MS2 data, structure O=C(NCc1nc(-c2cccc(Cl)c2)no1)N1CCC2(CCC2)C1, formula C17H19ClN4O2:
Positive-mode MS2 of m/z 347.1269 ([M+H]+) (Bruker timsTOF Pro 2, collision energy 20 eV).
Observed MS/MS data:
81.0700	5	C6H9+
93.0702	7	C7H9+
95.0860	54	C7H11+
109.0652	9	C7H9O+
110.0966	5	C7H12N+
138.0920	100	C8H12NO+
347.1272	12	C17H20ClN4O2+
Ion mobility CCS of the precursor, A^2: 187.9
